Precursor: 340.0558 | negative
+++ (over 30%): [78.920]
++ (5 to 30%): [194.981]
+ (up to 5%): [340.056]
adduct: [M-H]-
formula: C15H20BrNO3
precursor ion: C15H19BrNO3-
fragments: 194.981 C9H8Br-, 78.920 Br-
groups: carboxylic acid; alcohol; tertiary amine; benzene ring; pyrrolidine; aryl bromide
smiles: OC(C)(C)CN1CC(C(=O)O)C(c2ccc(Br)cc2)C1
instrument: Bruker timsTOF Pro 2
collision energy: 40 eV
ccs: 175.3
